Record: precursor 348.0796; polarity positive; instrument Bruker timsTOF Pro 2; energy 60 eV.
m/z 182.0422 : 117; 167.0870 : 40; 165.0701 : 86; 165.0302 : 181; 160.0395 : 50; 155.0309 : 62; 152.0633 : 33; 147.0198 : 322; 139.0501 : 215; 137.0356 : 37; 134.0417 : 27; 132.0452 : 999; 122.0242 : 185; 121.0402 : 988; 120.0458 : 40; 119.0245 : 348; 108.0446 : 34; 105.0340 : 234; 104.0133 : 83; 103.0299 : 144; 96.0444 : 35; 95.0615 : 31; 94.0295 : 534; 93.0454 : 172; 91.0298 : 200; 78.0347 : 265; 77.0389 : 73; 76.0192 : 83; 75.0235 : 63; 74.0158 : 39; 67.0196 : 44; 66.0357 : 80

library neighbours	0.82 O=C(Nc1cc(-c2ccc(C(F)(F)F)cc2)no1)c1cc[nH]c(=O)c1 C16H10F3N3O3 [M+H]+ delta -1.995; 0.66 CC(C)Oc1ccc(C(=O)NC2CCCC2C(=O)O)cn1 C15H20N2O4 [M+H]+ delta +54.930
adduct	[M+H]+
candidate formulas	C16H11F2N3O4 (+1.6 ppm), C12H16ClFN5O2P (+2.6 ppm), C15H9N9S (+6.2 ppm), C11H14FN5O5S (+6.8 ppm); 103 CHNOPSFCl formulas within 10 ppm
formula	C16H11F2N3O4
precursor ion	C16H12F2N3O4+
fragments	182.0422 C9H6F2NO+, 139.0501 C6H7N2O2+, 122.0242 C6H4NO2+, 119.0245 C6H3N2O+, 105.0340 C7H5O+
diagnostic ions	77.0389 = phenyl
smiles	c1(NC(=O)c2cc[nH]c(=O)c2)cc(-c2ccc(OC(F)F)cc2)no1
